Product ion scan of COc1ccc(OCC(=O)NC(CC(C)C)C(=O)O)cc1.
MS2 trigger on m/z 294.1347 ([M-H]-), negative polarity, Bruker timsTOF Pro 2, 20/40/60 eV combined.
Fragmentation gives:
108.022:100 123.045:21 130.087:24 140.072:8 170.082:27 177.116:9 192.139:7 294.134:60
